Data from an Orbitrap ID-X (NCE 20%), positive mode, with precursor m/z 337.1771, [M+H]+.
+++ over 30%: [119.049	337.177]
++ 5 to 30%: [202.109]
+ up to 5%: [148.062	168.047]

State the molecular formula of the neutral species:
C18H20N6O
Assign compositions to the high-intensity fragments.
202.109 C10H12N5+, 119.049 C8H7O+
The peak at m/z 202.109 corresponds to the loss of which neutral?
C8H9NO
double_bond_equivalents:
12
Annotation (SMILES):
c1nc(N2CCC(NC(=O)c3ccccc3C)CC2)c2[nH]cnc2n1
